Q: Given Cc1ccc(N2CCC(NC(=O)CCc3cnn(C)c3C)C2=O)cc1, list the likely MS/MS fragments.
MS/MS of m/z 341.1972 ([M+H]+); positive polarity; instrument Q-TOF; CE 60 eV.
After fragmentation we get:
# M/Z, rel_int
174.0919, 6
173.1081, 3
151.0874, 5
146.0967, 5
146.0608, 3
132.0452, 2
131.0736, 7
130.0662, 4
120.0814, 91
118.0659, 11
117.0581, 3
109.0767, 100
97.0766, 8
93.0708, 3
91.0553, 13
Ion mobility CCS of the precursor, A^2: 173.6
